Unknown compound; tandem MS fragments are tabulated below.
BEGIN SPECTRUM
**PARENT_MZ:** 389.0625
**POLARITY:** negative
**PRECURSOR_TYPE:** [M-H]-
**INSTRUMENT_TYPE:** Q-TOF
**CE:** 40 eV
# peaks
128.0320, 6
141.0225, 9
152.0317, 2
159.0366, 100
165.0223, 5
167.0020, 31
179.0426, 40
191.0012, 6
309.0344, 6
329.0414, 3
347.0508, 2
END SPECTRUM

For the [M-H]- case the neutral comes to 389.0625 + 1.0073 = 390.0698 Da.
Taking C18H13ClF2N4O2 from the 210 candidates at 10 ppm (+0.7 ppm error, RDBE 13).
Top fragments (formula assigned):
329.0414 C16H8ClF2N4-, loss of C2H4O2
309.0344 C16H7ClFN4-, loss of C2H5FO2
191.0012 C9H4ClN2O-, loss of C9H8F2N2O
179.0426 C9H5F2N2-, loss of C9H7ClN2O2
167.0020 C7H4ClN2O-, loss of C11H8F2N2O
165.0223 C8H6ClN2-, loss of C10H6F2N2O2
159.0366 C9H4FN2-, loss of C9H8ClFN2O2
141.0225 C6H6ClN2-, loss of C12H6F2N2O2
Structural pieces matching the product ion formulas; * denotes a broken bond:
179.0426 *c1cnn(-c2ccc(F)cc2F)c1
141.0225 *Nc1ccc(Cl)cc1N*
Answer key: N-(5-chloro-2-acetamidophenyl)-1-(2,4-difluorophenyl)-1H-pyrazole-4-carboxamide (C18H13ClF2N4O2); SMILES CC(=O)Nc1ccc(Cl)cc1NC(=O)c1cnn(-c2ccc(F)cc2F)c1
